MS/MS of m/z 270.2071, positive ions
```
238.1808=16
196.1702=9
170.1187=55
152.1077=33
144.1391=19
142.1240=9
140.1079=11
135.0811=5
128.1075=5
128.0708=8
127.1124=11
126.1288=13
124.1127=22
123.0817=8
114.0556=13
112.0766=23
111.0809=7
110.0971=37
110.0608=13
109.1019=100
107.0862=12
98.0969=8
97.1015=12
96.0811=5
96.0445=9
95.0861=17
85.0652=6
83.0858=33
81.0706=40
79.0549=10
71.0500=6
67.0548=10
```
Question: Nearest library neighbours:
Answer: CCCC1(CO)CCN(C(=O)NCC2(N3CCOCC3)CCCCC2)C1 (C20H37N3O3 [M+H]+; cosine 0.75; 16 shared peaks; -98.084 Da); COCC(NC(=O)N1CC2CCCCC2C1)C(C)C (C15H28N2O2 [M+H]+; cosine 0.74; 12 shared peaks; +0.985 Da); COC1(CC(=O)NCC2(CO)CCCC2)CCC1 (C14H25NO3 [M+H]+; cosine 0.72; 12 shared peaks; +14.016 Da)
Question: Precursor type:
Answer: [M+H]+
Question: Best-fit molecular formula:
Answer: C15H27NO3
Question: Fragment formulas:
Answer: 170.1187 C9H16NO2+; 109.1019 C8H13+; 81.0706 C6H9+
Question: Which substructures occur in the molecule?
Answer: amide, alcohol, methoxy, pyrrolidine
Question: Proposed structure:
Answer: C1(CC(=O)N2CCC(CO)(C(C)C)C2)(OC)CCC1
Question: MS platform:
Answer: Bruker timsTOF Pro 2
Question: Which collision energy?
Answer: 40 eV
Question: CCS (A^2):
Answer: 164.0
